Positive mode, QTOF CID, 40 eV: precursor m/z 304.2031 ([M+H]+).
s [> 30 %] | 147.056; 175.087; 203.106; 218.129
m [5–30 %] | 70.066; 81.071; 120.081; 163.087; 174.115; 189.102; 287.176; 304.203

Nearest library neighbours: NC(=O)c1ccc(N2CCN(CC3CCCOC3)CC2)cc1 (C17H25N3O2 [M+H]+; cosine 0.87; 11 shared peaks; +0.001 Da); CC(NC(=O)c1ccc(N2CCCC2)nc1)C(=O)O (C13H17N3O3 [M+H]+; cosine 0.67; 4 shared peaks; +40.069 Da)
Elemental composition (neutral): C17H25N3O2
Annotated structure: C1CN(CCC2CCCO2)CCN1c1ccc(C(N)=O)cc1
